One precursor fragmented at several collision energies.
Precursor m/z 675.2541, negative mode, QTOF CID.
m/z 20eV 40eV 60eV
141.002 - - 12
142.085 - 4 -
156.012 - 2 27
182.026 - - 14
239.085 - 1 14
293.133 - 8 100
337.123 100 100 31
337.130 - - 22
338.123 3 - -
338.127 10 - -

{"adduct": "[2M-H]-", "fragments": "293.133 C15H21N2O2S-; 239.085 C11H15N2O2S-; 182.026 C8H8NO2S-; 156.012 C6H6NO2S-; 141.002 C6H5O2S-", "formula": "C16H22N2O4S", "smiles": "C1CN(CC2(C(=O)O)CC2)CCCN1S(=O)(=O)c1ccccc1"}
